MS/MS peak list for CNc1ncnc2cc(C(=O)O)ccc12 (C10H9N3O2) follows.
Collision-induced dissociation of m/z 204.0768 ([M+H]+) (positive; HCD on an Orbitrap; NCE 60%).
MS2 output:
204.0767 (50, C10H10N3O2+), 175.0503 (77, C9H7N2O2+), 173.0346 (37, C9H5N2O2+), 162.0423 (50), 160.0868 (38, C9H10N3+), 158.0712 (62, C9H8N3+), 143.0477 (33, C8H5N3+), 132.0681 (31), 131.0602 (100, C8H7N2+), 129.0446 (41, C8H5N2+), 106.0650 (30), 104.0493 (37)
